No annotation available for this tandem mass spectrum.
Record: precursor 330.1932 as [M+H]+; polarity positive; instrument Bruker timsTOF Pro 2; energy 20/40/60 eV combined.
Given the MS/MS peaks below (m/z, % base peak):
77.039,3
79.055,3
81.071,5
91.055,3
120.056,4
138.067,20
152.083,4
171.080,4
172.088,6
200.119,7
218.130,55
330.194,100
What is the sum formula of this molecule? C17H23N5O2
Write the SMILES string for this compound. C12(c3nc(C(C)C)no3)CCCC1CN(c1nccc(CO)n1)C2
